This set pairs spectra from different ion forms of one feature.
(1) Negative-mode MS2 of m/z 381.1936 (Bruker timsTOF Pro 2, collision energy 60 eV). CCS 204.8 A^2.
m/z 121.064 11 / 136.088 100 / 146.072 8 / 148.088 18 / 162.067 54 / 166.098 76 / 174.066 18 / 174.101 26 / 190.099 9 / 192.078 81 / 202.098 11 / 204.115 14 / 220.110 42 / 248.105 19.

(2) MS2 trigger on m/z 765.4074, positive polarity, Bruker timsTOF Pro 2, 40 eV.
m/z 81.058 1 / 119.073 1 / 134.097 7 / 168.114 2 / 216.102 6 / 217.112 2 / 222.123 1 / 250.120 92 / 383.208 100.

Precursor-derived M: 382.2009 from 381.1936 as [M-H]-, 382.2001 from 765.4074 as [2M+H]+.
1. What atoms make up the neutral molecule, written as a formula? C21H26N4O3
2. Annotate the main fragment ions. from the [2M+H]+ precursor, 383.208 C21H27N4O3+; 250.120 C12H16N3O3+; 216.102 C13H14NO2+; 134.097 C9H12N+
3. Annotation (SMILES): CCc1ccccc1N1CC(C(=O)Nc2cc(C3CCOCC3)[nH]n2)CC1=O
4. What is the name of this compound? 1-(2-ethylphenyl)-N-[5-(oxan-4-yl)-1H-pyrazol-3-yl]-5-oxopyrrolidine-3-carboxamide
